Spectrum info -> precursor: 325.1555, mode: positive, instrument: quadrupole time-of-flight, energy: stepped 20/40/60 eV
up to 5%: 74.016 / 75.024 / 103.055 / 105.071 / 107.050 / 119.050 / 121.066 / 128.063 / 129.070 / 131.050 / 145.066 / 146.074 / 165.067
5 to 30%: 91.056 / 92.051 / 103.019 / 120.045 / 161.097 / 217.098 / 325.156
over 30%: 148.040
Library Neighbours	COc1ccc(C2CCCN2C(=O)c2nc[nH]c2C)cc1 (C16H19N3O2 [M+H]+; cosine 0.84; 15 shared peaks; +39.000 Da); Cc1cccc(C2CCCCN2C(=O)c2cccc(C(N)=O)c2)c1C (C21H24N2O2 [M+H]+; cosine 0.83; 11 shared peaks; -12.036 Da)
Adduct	[M+H]+
Neutral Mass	324.1474
Formula	C19H20N2O3
Precursor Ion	C19H21N2O3+
Fragments	217.098 C12H13N2O2+; 161.097 C11H13O+; 148.040 C8H6NO2+; 120.045 C7H6NO+; 92.051 C6H6N+
Smiles	c1ccc(C(=O)N2CCCC2c2ccccc2OC)cc1C(N)=O
